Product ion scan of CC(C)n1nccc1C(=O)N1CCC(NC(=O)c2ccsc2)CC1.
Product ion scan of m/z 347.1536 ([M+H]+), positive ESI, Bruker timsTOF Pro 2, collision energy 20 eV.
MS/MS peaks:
peak_mz,I
84.0815,46
110.9907,76
124.0514,28
177.1143,76
178.0982,86
211.0912,22
305.1072,999
347.1541,285
